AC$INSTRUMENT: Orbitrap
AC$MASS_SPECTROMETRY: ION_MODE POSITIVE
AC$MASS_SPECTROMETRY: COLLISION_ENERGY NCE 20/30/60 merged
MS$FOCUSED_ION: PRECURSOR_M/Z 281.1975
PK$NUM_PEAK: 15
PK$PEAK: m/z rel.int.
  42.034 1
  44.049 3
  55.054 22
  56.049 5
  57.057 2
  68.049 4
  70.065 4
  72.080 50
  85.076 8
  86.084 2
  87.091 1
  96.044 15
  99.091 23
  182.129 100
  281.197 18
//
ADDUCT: [M+H]+
NEUTRAL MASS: 280.1899
PRECURSOR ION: C14H25N4O2+
FRAGMENTS: 182.129 C9H16N3O+, 99.091 C5H11N2+, 72.080 C4H10N+
DIAGNOSTIC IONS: 72.080 = valine immonium
FORMULA: C14H24N4O2
RDBE: 5
GROUPS: amide, primary amine, tertiary amine, piperazine
SMILES: Cc1cc(CN2CCN(C(=O)C(N)C(C)C)CC2)on1
